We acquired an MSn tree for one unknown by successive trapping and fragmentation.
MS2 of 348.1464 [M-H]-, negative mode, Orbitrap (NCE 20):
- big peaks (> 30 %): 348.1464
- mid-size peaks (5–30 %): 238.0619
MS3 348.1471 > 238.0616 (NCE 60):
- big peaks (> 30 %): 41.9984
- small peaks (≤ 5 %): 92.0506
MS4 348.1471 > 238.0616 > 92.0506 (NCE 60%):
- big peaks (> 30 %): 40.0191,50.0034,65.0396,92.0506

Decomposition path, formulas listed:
C19H18N5O2- -(C6H10N2)-> C13H8N3O2- -(C7H2N2O2)-> C6H6N-
Question: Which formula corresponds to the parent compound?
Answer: C19H19N5O2
Question: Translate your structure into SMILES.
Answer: C(=O)(Nc1cccc(C(=O)Nc2ccccn2)c1)c1cc(C)nn1CC
